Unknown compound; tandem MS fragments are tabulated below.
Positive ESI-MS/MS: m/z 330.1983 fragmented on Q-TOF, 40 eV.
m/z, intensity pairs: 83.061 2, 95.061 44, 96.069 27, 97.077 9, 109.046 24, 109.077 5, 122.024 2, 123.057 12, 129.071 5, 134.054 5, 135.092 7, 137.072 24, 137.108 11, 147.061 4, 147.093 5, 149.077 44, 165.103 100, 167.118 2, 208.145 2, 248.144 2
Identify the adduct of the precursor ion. [M+H]+
What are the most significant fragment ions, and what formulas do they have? 165.103 C9H13N2O+, 149.077 C10H10F+, 137.072 C7H9N2O+, 135.092 C8H11N2+, 123.057 C6H7N2O+, 109.046 C7H6F+, 97.077 C5H9N2+, 96.069 C5H8N2+
Fragment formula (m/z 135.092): C8H11N2+
Product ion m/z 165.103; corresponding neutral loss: C10H12FN
Provide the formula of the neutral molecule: C19H24FN3O
Identify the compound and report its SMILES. Cn1ccnc1C1OCCCC1NC1CC(c2ccc(F)cc2)C1
